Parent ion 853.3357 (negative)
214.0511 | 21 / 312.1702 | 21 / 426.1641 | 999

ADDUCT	[2M-H]-
FORMULA	C20H24F3N3O4
SMILES	O=C(NCC1CCC2(CCC2)O1)NC1CCN(c2cccc(OC(F)(F)F)c2)C1=O
INSTRUMENT	Bruker timsTOF Pro 2
COLLISION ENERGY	60 eV
CCS	286.5
